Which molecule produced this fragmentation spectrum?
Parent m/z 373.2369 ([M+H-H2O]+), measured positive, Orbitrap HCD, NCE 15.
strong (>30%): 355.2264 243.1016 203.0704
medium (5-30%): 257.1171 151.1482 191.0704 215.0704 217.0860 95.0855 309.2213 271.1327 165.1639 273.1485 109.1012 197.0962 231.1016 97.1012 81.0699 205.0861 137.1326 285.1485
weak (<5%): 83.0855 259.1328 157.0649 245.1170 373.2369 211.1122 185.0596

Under [M+H-H2O]+, neutral M equals 373.2369 + 17.0033 = 390.2402 Da.
The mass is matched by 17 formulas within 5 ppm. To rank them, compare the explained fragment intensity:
C23H34O5 -1.1 ppm, 100%
C21H36F2O2S -0.6 ppm, 94%
C18H35ClN4O3 +1.1 ppm, 93%
C13H32F2N6O5 -0.1 ppm, 61%
C17H35N4O4P +1.5 ppm, 42%
Discriminating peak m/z 309.2213: C23H34O5 explains as C22H29O+; C21H36F2O2S has no candidate.
The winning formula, C23H34O5, shows a -1.1 ppm deviation and RDBE 7.
So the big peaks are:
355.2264 C23H31O3+, loss of water (H2O)
257.1171 C16H17O3+, loss of C7H16O
243.1016 C15H15O3+, loss of C8H18O
217.0860 C13H13O3+, loss of C10H20O
215.0704 C13H11O3+, loss of C10H22O
203.0704 C12H11O3+, loss of C11H22O
191.0704 C11H11O3+, loss of C12H22O
151.1482 C11H19+, loss of C12H14O4
95.0855 C7H11+, loss of C16H22O4
What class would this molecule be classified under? Benzenoids > Benzene and substituted derivatives > Phenoxyacetic acid derivatives
Verdict: Treprostinil, formula C23H34O5, SMILES CCCCCC(O)CCC1C(O)CC2Cc3c(cccc3OCC(=O)O)CC21.
